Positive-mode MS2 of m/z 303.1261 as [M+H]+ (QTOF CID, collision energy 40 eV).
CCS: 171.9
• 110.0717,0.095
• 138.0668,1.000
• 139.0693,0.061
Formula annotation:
C15H15FN4O2
Product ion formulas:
110.0717 C5H8N3+
Loss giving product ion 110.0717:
C10H8FNO2
Putative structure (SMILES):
Cc1cc(NC(=O)C(=O)N2CCc3cccc(F)c32)nn1C
